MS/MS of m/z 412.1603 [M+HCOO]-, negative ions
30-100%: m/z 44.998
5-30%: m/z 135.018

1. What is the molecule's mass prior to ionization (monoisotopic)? 367.1620
2. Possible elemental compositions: C17H20F3N5O (+0.3 ppm), C13H26ClN5O5 (-0.4 ppm), C19H26FNO3S (+1.0 ppm), C19H24ClF2N3 (-1.6 ppm), C16H25ClF3N3O (-4.7 ppm); 29 CHNOPSFCl formulas within 5 ppm
3. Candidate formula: C17H20F3N5O
4. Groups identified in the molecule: amide; piperidine; pyrazole; trifluoromethyl
5. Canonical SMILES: O=C(c1cnn2c1CCCC2)N1CCC(n2ccc(C(F)(F)F)n2)CC1
6. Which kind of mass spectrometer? Orbitrap ID-X
7. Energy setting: NCE 60
